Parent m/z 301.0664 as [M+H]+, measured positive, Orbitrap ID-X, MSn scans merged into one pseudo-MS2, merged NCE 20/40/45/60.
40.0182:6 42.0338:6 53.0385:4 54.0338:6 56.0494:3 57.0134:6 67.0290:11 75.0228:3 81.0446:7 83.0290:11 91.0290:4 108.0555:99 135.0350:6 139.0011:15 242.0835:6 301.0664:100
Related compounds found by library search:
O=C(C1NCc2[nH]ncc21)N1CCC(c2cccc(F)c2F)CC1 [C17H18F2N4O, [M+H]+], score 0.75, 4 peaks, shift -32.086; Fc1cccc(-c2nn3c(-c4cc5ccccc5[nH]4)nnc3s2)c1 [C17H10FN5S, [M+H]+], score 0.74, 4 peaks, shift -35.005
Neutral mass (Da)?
300.0593
What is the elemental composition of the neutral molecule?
C13H9FN6S
What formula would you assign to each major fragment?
81.0446 C4H5N2+, 75.0228 C6H3+, 67.0290 C3H3N2+
Which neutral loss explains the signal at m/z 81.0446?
C9H5FN4S
What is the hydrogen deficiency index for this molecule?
12
Annotated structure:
Cc1cc(-c2nnc3sc(-c4cccc(F)c4)nn23)n[nH]1
